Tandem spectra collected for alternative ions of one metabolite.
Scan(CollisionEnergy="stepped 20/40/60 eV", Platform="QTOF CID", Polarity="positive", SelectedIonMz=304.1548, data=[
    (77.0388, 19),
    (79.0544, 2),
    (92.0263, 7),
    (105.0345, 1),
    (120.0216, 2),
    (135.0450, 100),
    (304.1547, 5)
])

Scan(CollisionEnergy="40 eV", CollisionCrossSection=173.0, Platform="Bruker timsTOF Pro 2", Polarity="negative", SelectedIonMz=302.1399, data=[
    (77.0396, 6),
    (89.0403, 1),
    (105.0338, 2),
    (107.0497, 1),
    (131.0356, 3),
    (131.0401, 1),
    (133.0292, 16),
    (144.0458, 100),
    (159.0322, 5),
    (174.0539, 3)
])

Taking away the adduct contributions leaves 303.1475 from 304.1548 as [M+H]+; 303.1472 from 302.1399 as [M-H]-.
1. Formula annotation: C17H21NO4
2. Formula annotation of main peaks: from the [M-H]- precursor, 174.0539 C10H8NO2-, 159.0322 C9H5NO2-, 144.0458 C9H6NO-, 133.0292 C8H5O2-, 77.0396 C6H5-
3. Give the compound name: 1-(2-methoxybenzoyl)-octahydro-1H-indole-2-carboxylic acid
4. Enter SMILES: C1CCC2CC(C(=O)O)N(C(=O)c3ccccc3OC)C2C1
